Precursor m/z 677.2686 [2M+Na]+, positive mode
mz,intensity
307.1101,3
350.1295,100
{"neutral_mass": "327.1394", "formula": "C15H19F2N3O3", "instrument": "Bruker timsTOF Pro 2", "collision_energy": "40 eV", "ccs": "250.9"}
